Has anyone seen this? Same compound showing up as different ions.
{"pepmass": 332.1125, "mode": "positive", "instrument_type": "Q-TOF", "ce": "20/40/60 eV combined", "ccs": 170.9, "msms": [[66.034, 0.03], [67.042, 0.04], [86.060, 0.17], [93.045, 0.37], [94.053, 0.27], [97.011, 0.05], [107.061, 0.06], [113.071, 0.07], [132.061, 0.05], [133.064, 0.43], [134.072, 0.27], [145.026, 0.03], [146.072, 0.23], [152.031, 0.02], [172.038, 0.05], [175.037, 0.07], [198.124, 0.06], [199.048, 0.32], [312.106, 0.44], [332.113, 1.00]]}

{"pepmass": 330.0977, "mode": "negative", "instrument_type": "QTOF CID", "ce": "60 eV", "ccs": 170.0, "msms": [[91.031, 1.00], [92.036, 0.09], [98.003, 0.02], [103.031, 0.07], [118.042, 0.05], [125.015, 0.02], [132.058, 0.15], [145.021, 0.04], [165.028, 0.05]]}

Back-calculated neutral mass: 331.1052 from 332.1125 as [M+H]+, 331.1050 from 330.0977 as [M-H]-.
Which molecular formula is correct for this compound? C16H12F3N5. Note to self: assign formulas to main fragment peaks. from the [M-H]- precursor, 165.028 C8H3F2N2-, 145.021 C8H2FN2-, 132.058 C7H6N3-, 118.042 C6H4N3-, 103.031 C6H3N2-. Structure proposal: N#Cc1cc(C(F)(F)F)ccc1NCCc1nnc2ccccn12.
